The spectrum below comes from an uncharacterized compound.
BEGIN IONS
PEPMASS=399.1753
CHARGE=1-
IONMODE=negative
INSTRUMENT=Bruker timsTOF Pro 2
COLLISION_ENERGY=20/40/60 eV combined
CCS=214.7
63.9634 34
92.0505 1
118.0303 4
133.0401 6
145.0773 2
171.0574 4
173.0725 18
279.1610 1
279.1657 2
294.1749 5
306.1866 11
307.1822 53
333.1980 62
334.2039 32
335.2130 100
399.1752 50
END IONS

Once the [M-H]- adduct is accounted for, M = 399.1753 + 1.0073 = 400.1826 Da.
Within 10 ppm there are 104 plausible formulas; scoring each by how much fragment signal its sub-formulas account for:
C14H30ClFN6O2S +0.6 ppm, 86%
C13H30FN6O3PS +1.0 ppm, 88%
C22H28N2O3S +1.3 ppm, 90%
C19H29FN2O4S -1.6 ppm, 90%
C18H32F3O2PS +3.3 ppm, 84%
Parsimony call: C22H28N2O3S (+1.3 ppm, RDBE 10) beats C19H29FN2O4S, which covers the fragments equally but needs more heteroatom kinds.
Explaining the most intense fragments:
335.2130 C22H27N2O-, loss of sulfur dioxide (O2S)
334.2039 C22H26N2O-, loss of HO2S
333.1980 C22H25N2O-, loss of H2O2S
307.1822 C20H23N2O-, loss of C2H4O2S
306.1866 C21H24NO-, loss of CH3NO2S
173.0725 C10H9N2O-, loss of C12H18O2S
63.9634 O2S-, loss of C22H27N2O
Putative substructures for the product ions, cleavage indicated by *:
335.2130 *CCCN(*)c1ccc(NC(=O)c2ccc(C(C)C)cc2C(C)C)cc1
334.2039 *CCCN(*)c1ccc(NC(=O)c2ccc(C(C)C)cc2C(C)C)cc1
333.1980 *CCCN(*)c1ccc(NC(=O)c2ccc(C(C)C)cc2C(C)C)cc1
307.1822 *CN(*)c1ccc(NC(=O)c2ccc(C(C)C)cc2C(C)C)cc1
The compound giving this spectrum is N-[4-(1,1-dioxo-1lambda6,2-thiazolidin-2-yl)phenyl]-2,4-bis(propan-2-yl)benzamide, C22H28N2O3S, SMILES CC(C)c1ccc(C(=O)Nc2ccc(N3CCCS3(=O)=O)cc2)c(C(C)C)c1.
